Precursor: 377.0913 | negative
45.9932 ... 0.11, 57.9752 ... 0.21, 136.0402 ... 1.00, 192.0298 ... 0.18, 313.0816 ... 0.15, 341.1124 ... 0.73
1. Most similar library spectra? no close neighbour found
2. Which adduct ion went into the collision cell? [M+Cl]-
3. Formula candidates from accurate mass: C18H18N2O5 (+1.0 ppm), C19H22N2S2 (-1.6 ppm), C19H14N6O (-3.0 ppm), C16H23O6P (-3.9 ppm), C12H19N6O4P (+4.0 ppm); 36 CHNOPSFCl formulas within 5 ppm
4. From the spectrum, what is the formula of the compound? C18H18N2O5
5. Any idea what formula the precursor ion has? C18H18ClN2O5-
6. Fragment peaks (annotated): 313.0816 C16H13N2O5-, 192.0298 C9H6NO4-, 136.0402 C7H6NO2-, 45.9932 NO2-
7. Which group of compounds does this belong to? Organic acids and derivatives > Carboxylic acids and derivatives > Amino acids, peptides, and analogues
8. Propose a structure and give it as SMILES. CCOC(=O)C(Cc1ccc([N+](=O)[O-])cc1)NC(=O)c1ccccc1
9. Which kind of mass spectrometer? Orbitrap ID-X, MSn scans merged into one pseudo-MS2
10. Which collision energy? merged NCE 15/20/40/60
